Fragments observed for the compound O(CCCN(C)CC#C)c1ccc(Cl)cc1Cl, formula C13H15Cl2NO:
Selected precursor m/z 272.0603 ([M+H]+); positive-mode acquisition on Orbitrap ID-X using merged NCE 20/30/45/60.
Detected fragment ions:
Masse 272.061, Int. 100
Masse 82.065, Int. 82
Masse 110.096, Int. 46
Masse 70.065, Int. 33
Masse 68.049, Int. 30
Masse 44.049, Int. 23
Masse 42.034, Int. 18
Masse 232.029, Int. 16
Masse 174.972, Int. 7
Masse 58.065, Int. 6
Masse 94.065, Int. 6
Masse 84.081, Int. 5
Masse 132.961, Int. 4
Masse 203.003, Int. 3
Masse 160.956, Int. 3
Masse 146.976, Int. 3
